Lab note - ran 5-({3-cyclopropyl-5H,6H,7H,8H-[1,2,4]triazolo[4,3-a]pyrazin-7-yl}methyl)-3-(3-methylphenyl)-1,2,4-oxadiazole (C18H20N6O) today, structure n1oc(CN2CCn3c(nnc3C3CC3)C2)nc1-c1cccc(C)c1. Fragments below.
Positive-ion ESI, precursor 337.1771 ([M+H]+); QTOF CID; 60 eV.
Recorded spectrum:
strong (>30%): 68.050 91.054 121.077 122.072 124.087 133.076 136.087 148.087
medium (5-30%): 77.039 78.034 80.050 94.065 106.065 119.061 120.081 145.076 147.092 159.092
CCS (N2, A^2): 174.5
